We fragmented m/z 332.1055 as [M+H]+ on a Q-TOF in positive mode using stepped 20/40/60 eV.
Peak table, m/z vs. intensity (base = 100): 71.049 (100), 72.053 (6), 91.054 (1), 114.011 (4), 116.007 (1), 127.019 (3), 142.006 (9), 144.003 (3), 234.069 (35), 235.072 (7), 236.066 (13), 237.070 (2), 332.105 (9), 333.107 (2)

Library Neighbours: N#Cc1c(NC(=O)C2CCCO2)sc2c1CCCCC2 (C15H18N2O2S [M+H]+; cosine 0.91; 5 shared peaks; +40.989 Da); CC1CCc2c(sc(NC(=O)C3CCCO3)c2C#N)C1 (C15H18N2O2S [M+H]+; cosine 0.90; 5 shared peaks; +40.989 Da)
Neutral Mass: 331.0975
Formula: C18H18ClNO3
Fragments: 234.069 C13H13ClNO+, 142.006 C6H5ClNO+, 71.049 C4H7O+
Smiles: Cc1cccc(Oc2ccc(Cl)cc2NC(=O)C2CCCO2)c1
